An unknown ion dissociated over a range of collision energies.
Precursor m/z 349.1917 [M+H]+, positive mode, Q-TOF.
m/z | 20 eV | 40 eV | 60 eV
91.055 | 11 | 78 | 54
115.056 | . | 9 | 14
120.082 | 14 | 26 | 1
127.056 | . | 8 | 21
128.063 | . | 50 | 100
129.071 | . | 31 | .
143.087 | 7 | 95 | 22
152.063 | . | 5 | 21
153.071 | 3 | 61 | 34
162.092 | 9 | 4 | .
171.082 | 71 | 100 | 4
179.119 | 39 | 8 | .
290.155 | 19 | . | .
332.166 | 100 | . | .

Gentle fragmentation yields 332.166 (C22H22NO2+) as the main ion, while stronger fragmentation makes 128.063 (C10H8+) the main ion.
FORMULA	C22H24N2O2
SMILES	C1CC2(CC2C(=O)N(CCC(N)=O)Cc2ccccc2)c2ccccc21
NAME	3-(N-benzyl-1-{2',3'-dihydrospiro[cyclopropane-1,1'-inden]-3-yl}formamido)propanamide
